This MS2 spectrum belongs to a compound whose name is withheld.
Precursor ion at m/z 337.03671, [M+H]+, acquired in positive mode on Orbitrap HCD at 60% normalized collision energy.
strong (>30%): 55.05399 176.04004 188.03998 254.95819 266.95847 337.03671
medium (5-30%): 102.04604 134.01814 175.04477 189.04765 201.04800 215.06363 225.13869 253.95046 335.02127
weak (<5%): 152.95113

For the [M+H]+ case the neutral comes to 337.03671 - 1.0073 = 336.0294 Da.
Allowing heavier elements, C15H17BrN2S fits at -0.4 ppm (RDBE 8).
Top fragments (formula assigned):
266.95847 C10H8BrN2S+, loss of C5H10
254.95819 C9H8BrN2S+, loss of C6H10
188.03998 C10H8N2S+, loss of C5H10Br
176.04004 C9H8N2S+, loss of C6H10Br
55.05399 C4H7+, loss of C11H11BrN2S
Annotation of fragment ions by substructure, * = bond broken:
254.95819 *N(*)c1nc(-c2ccc(Br)cc2)cs1
The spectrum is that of 1-[4-(4-bromophenyl)-1,3-thiazol-2-yl]azepane, C15H17BrN2S, SMILES n1c(-c2ccc(Br)cc2)csc1N1CCCCCC1.
